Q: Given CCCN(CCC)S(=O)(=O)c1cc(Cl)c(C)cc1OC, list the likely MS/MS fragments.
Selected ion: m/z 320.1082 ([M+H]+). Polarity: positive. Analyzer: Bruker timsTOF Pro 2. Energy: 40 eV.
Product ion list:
Tall: 72.0810 [C4H10N+], 91.0544 [C7H7+], 125.0158 [C7H6Cl+]
Medium: 89.0385 [C7H5+], 100.1125 [C6H14N+], 107.0495 [C7H7O+], 108.0570, 127.0312 [C7H8Cl+], 140.0028 [C7H5ClO+], 143.0266 [C7H8ClO+], 153.0219, 155.0247 [C8H8ClO+], 171.0215
